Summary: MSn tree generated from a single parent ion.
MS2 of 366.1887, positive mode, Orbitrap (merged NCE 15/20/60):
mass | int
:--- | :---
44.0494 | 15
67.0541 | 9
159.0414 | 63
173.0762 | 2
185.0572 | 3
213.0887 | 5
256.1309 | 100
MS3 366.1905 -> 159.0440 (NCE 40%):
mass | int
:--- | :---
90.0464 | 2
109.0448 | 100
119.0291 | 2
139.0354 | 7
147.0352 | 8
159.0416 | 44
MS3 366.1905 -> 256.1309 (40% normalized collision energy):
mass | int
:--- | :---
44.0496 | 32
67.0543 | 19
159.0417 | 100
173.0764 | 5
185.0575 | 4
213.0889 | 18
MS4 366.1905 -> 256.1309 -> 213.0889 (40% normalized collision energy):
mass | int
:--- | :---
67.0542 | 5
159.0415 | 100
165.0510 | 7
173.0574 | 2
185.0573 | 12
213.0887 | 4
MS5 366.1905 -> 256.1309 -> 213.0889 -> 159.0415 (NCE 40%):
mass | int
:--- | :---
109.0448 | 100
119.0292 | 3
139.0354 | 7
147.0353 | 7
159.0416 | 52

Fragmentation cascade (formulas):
C18H23F3N5+ -(C4H6N4)-> C14H17F3N+ -(C2H5N)-> C12H12F3+ -(C4H6)-> C8H6F3+
Adduct: [M+H]+
Formula: C18H22F3N5
Smiles: c1ccc(C2CCCC2NC(C)c2nnnn2C2CC2)cc1C(F)(F)F
